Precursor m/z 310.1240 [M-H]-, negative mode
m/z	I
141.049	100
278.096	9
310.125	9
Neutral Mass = 311.1304
Formula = C14H21N3O3S
Precursor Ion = C14H20N3O3S-
Fragments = 278.096 C13H16N3O2S-; 141.049 C6H9N2S-
Groups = ester, methoxy, urea, piperidine, thiazole
Smiles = CCCc1csc(NC(=O)N2CCCC(C(=O)OC)C2)n1
Instrument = Bruker timsTOF Pro 2
Collision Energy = 20 eV
Ccs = 180.2
